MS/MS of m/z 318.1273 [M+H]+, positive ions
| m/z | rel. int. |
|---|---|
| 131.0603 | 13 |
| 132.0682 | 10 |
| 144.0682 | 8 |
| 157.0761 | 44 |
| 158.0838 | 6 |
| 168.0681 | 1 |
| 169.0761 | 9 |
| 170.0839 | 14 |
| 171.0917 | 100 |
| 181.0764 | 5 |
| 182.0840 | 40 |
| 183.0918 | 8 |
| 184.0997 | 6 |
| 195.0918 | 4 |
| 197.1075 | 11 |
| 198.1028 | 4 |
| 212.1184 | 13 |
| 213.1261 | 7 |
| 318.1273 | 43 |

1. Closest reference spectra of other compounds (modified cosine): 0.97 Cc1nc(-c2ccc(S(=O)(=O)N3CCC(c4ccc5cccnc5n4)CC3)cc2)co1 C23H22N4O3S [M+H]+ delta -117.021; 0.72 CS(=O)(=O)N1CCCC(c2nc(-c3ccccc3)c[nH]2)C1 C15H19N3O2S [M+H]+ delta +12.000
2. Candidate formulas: C14H13F2N7 (-0.1 ppm), C16H19N3O2S (+0.7 ppm), C11H22F2NO5P (-1.1 ppm), C13H23ClF3NS (+2.7 ppm), C21H16FNO (-4.9 ppm); 24 CHNOPSFCl formulas within 5 ppm
3. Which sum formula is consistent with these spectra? C16H19N3O2S
4. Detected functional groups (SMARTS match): sulfonamide; pyridine; piperidine
5. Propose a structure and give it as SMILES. O=S(=O)(C1CC1)N1CCC(c2ccc3cccnc3n2)CC1
6. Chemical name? 2-[1-(cyclopropanesulfonyl)piperidin-4-yl]-1,8-naphthyridine
7. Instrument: Orbitrap ID-X
8. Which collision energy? NCE 45
